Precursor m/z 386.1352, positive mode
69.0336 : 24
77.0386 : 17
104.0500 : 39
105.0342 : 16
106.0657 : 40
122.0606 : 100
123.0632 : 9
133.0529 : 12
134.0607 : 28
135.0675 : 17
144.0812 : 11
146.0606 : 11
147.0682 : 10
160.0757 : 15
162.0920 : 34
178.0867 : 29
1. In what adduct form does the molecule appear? [M+H]+
2. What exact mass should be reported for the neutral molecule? 385.1274
3. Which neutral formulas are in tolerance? C12H24F4NO6P (+0.5 ppm), C19H19N3O6 (+1.4 ppm), C16H26ClF2NO3S (-2.8 ppm), C15H25ClFNO7 (-6.3 ppm), C19H20ClN5O2 (-6.8 ppm); 120 CHNOPSFCl formulas within 10 ppm
4. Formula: C19H19N3O6
5. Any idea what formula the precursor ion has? C19H20N3O6+
6. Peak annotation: 178.0867 C10H12NO2+; 162.0920 C10H12NO+; 134.0607 C8H8NO+; 122.0606 C7H8NO+; 106.0657 C7H8N+; 104.0500 C7H6N+; 77.0386 C6H5+; 69.0336 C4H5O+
7. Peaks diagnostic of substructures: 77.0386 = phenyl
8. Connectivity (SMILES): COc1ccc([N+](=O)[O-])cc1NC(=O)COc1cccc(N2CCCC2=O)c1
9. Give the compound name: N-(2-methoxy-5-nitrophenyl)-2-[3-(2-oxopyrrolidin-1-yl)phenoxy]acetamide
10. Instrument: Bruker timsTOF Pro 2
11. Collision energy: 60 eV
12. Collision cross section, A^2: 185.0
